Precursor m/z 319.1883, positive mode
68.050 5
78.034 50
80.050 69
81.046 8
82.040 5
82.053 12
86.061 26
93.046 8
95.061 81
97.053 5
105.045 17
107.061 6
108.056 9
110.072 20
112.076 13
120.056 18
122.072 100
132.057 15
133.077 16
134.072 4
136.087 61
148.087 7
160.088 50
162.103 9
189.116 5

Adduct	[M+H]+
Formula	C15H22N6O2
Name	3-{[(2S,4R)-2-(3-cyclopropyl-1H-1,2,4-triazol-5-yl)-4-methoxypyrrolidin-1-yl]methyl}-5-ethyl-1,2,4-oxadiazole
Smiles	CCc1nc(CN2CC(OC)CC2c2nc(C3CC3)n[nH]2)no1
Instrument	Bruker timsTOF Pro 2
Collision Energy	60 eV
Ccs	176.3
